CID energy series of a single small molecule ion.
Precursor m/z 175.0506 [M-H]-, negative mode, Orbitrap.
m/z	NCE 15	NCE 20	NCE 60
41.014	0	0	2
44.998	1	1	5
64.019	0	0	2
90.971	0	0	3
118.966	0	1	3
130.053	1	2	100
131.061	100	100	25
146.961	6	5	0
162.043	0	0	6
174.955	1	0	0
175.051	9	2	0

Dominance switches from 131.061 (C8H7N2-) to 130.053 (C8H6N2-) across the collision energy range.
Question: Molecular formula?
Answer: C9H8N2O2
Question: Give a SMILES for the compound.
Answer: O=C(O)Cc1ccc2nc[nH]c2c1
